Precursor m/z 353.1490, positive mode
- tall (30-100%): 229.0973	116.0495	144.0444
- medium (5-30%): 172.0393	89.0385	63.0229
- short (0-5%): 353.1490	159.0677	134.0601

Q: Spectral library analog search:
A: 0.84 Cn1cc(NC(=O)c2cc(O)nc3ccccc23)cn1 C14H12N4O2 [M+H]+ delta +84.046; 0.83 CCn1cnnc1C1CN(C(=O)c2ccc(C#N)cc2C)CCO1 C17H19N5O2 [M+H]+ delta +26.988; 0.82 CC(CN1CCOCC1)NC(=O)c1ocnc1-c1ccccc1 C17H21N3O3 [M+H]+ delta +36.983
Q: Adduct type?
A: [M+H]+
Q: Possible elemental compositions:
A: C17H24ClF3O2 (+0.1 ppm), C20H20N2O4 (-1.7 ppm), C15H29ClN2OS2 (+2.1 ppm), C14H29N2O2PS2 (+2.6 ppm); 37 CHNOPSFCl formulas within 5 ppm
Q: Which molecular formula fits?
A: C20H20N2O4
Q: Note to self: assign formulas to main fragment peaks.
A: 229.0973 C13H13N2O2+, 172.0393 C10H6NO2+, 144.0444 C9H6NO+, 116.0495 C8H6N+, 89.0385 C7H5+, 63.0229 C5H3+
Q: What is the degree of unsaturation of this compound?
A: 12
Q: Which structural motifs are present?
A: amide; methoxy; benzene ring; pyridine
Q: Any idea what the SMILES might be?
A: [nH]1c(=O)cc(C(=O)N(C)CCOc2ccccc2OC)c2ccccc12
Q: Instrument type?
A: Orbitrap ID-X, MSn scans merged into one pseudo-MS2
Q: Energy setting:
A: merged NCE 20/30/40/60
